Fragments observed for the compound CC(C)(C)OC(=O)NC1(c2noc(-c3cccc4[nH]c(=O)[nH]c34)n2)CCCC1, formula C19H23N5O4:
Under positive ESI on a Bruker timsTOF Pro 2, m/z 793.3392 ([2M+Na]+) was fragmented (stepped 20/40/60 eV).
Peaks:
84.0808; I=2
308.1123; I=43
352.1011; I=24
408.1644; I=100
793.3366; I=4
